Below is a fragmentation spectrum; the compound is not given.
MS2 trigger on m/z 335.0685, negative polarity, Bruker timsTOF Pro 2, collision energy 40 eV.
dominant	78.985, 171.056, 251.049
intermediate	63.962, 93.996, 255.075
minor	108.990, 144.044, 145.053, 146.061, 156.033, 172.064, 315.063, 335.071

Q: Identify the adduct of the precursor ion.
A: [M-H]-
Q: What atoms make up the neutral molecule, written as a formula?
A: C13H15F3N2O3S
Q: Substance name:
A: 3,3,3-trifluoro-N-(2-methanesulfonyl-1,2,3,4-tetrahydroisoquinolin-5-yl)propanamide
Q: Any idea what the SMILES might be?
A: CS(=O)(=O)N1CCc2c(cccc2NC(=O)CC(F)(F)F)C1
